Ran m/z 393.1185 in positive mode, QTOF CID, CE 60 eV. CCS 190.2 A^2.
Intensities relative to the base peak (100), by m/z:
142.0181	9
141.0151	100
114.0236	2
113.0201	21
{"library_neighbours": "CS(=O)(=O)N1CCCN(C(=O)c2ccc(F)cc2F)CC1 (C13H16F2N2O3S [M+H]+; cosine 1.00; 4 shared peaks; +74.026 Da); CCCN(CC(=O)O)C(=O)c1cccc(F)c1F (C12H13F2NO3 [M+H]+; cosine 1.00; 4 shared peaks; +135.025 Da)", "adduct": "[M+H]+", "neutral_mass": "392.1103", "candidate_formulas": "C20H19ClF2N2O2 (+2.3 ppm), C9H17F4N8O3P (+3.8 ppm), C16H12N10O3 (+4.7 ppm), C9H23ClFN8O2PS (+9.5 ppm); 167 CHNOPSFCl formulas within 10 ppm", "formula": "C20H19ClF2N2O2", "groups": "amide; benzene ring; piperidine; aryl fluoride; aryl chloride", "smiles": "Cc1c(Cl)cccc1NC(=O)C1CCN(C(=O)c2ccc(F)cc2F)CC1"}
